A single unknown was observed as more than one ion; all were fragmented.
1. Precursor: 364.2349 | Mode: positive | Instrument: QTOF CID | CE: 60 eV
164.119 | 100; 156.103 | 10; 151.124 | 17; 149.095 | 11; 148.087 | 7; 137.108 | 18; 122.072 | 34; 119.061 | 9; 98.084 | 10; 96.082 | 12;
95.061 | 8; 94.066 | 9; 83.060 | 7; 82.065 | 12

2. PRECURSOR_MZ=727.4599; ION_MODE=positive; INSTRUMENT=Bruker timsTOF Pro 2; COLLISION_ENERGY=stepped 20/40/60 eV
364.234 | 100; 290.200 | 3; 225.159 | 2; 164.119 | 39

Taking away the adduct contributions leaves 363.2276 from 364.2349 as [M+H]+, 363.2263 from 727.4599 as [2M+H]+.
Top-ranked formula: C18H29N5O3. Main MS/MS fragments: from the [2M+H]+ precursor, 364.234 C18H30N5O3+, 290.200 C15H24N5O+, 164.119 C9H14N3+. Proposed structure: O=C(COCC)N1CCN(C2CCCN(c3cc(C)nn3C)C2=O)CC1.
